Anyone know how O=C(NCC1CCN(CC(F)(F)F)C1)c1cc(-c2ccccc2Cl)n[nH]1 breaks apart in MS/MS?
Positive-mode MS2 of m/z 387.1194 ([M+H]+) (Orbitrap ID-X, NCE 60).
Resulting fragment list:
strong (>30%): 223.0269
medium (5-30%): 205.0164 [C10H6ClN2O+] 150.0102 166.0837 [C7H11F3N+] 207.0322 [C10H8ClN2O+] 179.0369 [C9H8ClN2+] 149.0149 164.0679 [C7H9F3N+] 112.0365 [C3H5F3N+] 55.0540 [C4H7+]
weak (<5%): 191.0369 156.0679 110.0207 [C3H3F3N+] 138.0522 [C5H7F3N+] 67.0539 [C5H7+] 92.0303 [C3H4F2N+]
